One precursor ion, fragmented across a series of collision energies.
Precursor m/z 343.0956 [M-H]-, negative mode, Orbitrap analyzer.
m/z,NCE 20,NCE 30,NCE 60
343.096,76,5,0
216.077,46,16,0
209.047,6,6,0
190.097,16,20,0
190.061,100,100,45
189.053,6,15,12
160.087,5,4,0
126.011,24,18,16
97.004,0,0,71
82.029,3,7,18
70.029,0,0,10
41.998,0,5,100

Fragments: 216.077 C11H10N3O2-, 97.004 C3HN2O2-, 82.029 C4H4NO-, 70.029 C3H4NO-, 41.998 CNO-
Formula: C17H17ClN4O2
Smiles: O=C(CN1CCN(c2cccc(Cl)c2)C1=O)NCc1cccnc1
